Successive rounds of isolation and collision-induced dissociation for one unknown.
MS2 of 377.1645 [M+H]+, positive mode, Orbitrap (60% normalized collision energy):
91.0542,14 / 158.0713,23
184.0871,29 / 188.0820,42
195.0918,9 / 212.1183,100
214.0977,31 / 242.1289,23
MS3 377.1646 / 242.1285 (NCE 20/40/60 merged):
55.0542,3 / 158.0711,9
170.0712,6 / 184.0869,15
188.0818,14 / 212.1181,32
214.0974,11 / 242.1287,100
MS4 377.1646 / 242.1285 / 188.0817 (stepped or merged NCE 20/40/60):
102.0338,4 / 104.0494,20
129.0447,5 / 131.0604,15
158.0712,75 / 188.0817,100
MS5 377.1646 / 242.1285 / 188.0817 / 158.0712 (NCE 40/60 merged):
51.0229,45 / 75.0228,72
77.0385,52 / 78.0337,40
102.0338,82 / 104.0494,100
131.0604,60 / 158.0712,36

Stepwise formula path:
C18H25N4O3S+, minus C4H9NO2S gives C14H16N3O+, minus C4H6 gives C10H10N3O+, minus CH2O gives C9H8N3+
1. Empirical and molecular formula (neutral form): C18H24N4O3S
2. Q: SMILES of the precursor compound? CN(C1CCCN(c2nc3c(cc2C#N)COCC3)C1)S(=O)(=O)C1CC1
3. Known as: N-(1-{3-cyano-5H,7H,8H-pyrano[4,3-b]pyridin-2-yl}piperidin-3-yl)-N-methylcyclopropanesulfonamide
